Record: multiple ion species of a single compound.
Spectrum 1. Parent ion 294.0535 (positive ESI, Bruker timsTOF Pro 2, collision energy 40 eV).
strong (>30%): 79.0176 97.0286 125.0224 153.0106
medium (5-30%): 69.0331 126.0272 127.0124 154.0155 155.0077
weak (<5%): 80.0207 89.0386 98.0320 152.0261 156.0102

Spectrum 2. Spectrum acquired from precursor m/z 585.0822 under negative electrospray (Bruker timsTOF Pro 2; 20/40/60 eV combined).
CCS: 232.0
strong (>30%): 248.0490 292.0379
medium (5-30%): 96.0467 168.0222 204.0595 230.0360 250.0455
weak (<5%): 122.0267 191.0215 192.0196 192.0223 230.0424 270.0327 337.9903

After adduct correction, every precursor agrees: 293.0462 from 294.0535 as [M+H]+; 293.0447 from 585.0822 as [2M-H]-.
1. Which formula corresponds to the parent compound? C14H12ClNO4
2. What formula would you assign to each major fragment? from the [2M-H]- precursor, 292.0379 C14H11ClNO4-; 248.0490 C13H11ClNO2-; 204.0595 C12H11ClN-; 168.0222 C8H7ClNO-; 96.0467 C5H6NO-
3. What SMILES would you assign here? Cc1cc(Cl)ccc1C(=O)NCc1ccc(C(=O)O)o1
